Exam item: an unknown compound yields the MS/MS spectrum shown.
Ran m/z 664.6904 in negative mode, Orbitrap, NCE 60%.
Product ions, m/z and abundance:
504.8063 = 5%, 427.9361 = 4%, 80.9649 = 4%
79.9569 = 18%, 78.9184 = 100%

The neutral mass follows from [M-H]- as 664.6904 + 1.0073 = 665.6977 Da.
The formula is C19H10Br4O5S (-0.9 ppm, RDBE 13).
Interpretation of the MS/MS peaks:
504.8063 C19H8Br3O2-, loss of BrHO3S
80.9649 HO3S-, loss of C19H8Br4O2
79.9569 O3S-, loss of C19H9Br4O2; SO3 radical anion
78.9184 Br-, loss of C19H9Br3O5S; bromide
Annotation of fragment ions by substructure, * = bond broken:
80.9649 *OS(*)(=O)=O
79.9569 *OS(*)(=O)=O
Here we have Bromophenol blue, C19H10Br4O5S, whose SMILES is c1(Br)cc(C2(c3cc(Br)c(O)c(Br)c3)OS(=O)(=O)c3ccccc32)cc(Br)c1O.
To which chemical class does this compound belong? Benzofurans / Benzofuranones
